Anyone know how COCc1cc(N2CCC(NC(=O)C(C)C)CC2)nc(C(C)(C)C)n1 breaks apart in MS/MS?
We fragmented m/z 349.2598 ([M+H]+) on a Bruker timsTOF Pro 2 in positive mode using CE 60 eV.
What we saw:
strong (>30%): 82.0659 93.0454 208.1456 246.1608 262.1928 319.2133 333.2292
medium (5-30%): 84.0815 147.0924 149.1031 161.0983 176.1194 180.1135 192.1137 200.1192 214.1350 215.1421 230.1660 232.1448 263.1889
CCS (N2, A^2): 195.7
